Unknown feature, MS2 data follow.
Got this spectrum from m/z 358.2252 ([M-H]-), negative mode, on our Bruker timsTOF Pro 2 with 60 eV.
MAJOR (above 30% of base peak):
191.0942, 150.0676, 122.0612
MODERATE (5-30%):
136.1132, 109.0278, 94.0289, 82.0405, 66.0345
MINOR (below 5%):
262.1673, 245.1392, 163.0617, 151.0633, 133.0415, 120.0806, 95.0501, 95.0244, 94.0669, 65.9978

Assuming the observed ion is [M-H]-, M is 358.2252 + 1.0073 = 359.2325 Da.
Formula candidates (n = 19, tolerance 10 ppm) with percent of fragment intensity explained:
C19H29N5O2 +1.0 ppm, 100%
C18H33NO6 +4.7 ppm, 100%
C17H28F3N5 +7.8 ppm, 99%
Fragment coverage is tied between C19H29N5O2 and C18H33NO6; the assignment is C19H29N5O2 (+1.0 ppm, RDBE 8).
Fragment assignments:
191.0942 C9H11N4O-, loss of C10H17NO
150.0676 C7H8N3O-, loss of C12H20N2O
136.1132 C9H14N-, loss of C10H14N4O2
122.0612 C7H8NO-, loss of C12H20N4O
94.0289 C5H4NO-, loss of C14H24N4O
82.0405 C3H4N3-, loss of C16H24N2O2
66.0345 C4H4N-, loss of C15H24N4O2
Matched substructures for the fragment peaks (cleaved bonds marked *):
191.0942 *C1CCCN(C(=O)c2n[nH]nc2C)C1*
136.1132 *C1C2CCCN(*)C2C1(C)C
122.0612 *C(*)NC(=O)CC1(C)CC1
94.0289 *NC(=O)CC1(*)CC1
Our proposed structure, N1(C(=O)c2n[nH]nc2C)CCCC2C(NC(=O)CC3(C)CC3)C(C)(C)C21, matches the formula C19H29N5O2.
